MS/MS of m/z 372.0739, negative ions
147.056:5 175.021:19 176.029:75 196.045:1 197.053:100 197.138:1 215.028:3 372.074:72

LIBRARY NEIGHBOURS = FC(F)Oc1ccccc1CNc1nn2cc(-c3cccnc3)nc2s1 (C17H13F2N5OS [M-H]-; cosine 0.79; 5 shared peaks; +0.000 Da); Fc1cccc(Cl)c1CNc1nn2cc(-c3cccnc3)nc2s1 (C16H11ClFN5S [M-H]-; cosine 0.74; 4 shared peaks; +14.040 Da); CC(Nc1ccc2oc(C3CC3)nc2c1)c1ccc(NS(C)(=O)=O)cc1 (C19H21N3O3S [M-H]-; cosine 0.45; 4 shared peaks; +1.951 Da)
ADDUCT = [M-H]-
FORMULA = C17H13F2N5OS
SMILES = FC(F)Oc1cccc(CNc2nn3cc(-c4cccnc4)nc3s2)c1
INSTRUMENT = Bruker timsTOF Pro 2
COLLISION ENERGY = 20 eV
CCS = 189.9
